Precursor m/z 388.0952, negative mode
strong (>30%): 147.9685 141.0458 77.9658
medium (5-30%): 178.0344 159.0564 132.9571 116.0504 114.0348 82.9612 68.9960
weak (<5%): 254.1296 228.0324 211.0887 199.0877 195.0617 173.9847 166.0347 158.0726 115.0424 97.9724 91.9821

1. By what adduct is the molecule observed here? [M-H]-
2. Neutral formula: C16H18F3N3O3S
3. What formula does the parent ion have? C16H17F3N3O3S-
4. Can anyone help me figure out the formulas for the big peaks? 159.0564 C9H7N2O-; 147.9685 CHF3NO2S-; 141.0458 C9H5N2-; 116.0504 C8H6N-; 77.9658 NO2S-
5. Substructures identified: amide, sulfonamide, benzene ring, indole, piperidine, trifluoromethyl
6. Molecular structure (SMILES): O=C(NCC1CCN(S(=O)(=O)C(F)(F)F)CC1)c1cccc2cc[nH]c12
7. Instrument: Bruker timsTOF Pro 2
8. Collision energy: 60 eV
9. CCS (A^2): 187.1
